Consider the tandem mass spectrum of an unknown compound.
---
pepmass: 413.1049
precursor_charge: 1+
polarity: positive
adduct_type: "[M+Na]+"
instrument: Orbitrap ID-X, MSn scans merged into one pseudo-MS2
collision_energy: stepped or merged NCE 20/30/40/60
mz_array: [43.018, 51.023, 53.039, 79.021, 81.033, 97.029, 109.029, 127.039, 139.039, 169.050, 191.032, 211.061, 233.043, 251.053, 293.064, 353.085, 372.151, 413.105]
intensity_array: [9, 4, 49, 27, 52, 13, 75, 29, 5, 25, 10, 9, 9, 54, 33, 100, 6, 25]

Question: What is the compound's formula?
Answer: C16H22O11
Question: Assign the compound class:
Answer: Organic acids and derivatives / Carboxylic acids and derivatives
Question: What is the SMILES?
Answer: CC(=O)OCC1OC(OC(C)=O)C(OC(C)=O)C(OC(C)=O)C1OC(C)=O
Question: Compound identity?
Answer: beta-D-Glucose pentaacetate
Question: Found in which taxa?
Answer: Wendlandia tinctoria
